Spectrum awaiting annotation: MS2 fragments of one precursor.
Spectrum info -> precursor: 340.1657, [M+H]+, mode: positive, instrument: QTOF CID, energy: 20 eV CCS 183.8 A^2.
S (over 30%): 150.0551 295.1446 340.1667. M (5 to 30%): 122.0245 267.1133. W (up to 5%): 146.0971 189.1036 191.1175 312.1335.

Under [M+H]+, neutral M equals 340.1657 - 1.0073 = 339.1584 Da.
Within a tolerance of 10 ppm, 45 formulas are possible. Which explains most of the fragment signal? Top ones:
C19H21N3O3 +0.4 ppm, 100%
C14H22ClN7O +2.9 ppm, 100%
C13H22N7O2P +3.4 ppm, 100%
Candidate C19H21N3O3 preferred (+0.4 ppm, RDBE 11); candidates such as C14H22ClN7O achieve the same coverage only with more heteroatom kinds.
Assigned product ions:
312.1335 C17H18N3O3+, loss of ethylene (C2H4)
295.1446 C18H19N2O2+, loss of formamide (or NH3 + CO) (CH3NO)
267.1133 C16H15N2O2+, loss of C3H7NO
189.1036 C11H13N2O+, loss of C8H9NO2
150.0551 C8H8NO2+, loss of C11H14N2O
146.0971 C10H12N+, loss of C9H10N2O3
122.0245 C6H4NO2+, loss of C13H18N2O
Verdict: CCOc1ccc(C(=O)N2CCC(C(N)=O)(c3ccccc3)C2)cn1 (formula C19H21N3O3).
